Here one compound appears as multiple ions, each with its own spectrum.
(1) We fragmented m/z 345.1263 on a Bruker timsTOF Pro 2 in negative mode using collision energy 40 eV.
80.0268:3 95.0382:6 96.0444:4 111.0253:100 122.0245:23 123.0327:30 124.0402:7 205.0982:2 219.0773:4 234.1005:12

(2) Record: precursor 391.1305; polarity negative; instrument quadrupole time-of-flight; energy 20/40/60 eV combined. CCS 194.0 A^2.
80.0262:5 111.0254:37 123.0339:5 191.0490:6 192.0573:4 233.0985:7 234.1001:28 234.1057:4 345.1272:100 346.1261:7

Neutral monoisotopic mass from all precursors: 346.1336 from 345.1263 as [M-H]-; 346.1323 from 391.1305 as [M+HCOO]-.
FORMULA	C18H19FN2O4
FRAGMENTS	from the [M-H]- precursor, 234.1005 C12H14N2O3-, 124.0402 C6H6NO2-, 123.0327 C6H5NO2-, 122.0245 C6H4NO2-, 111.0253 C6H4FO-
SMILES	c1cc(C(=O)NC2CCC(=O)N(C)C2)oc1COc1ccc(F)cc1
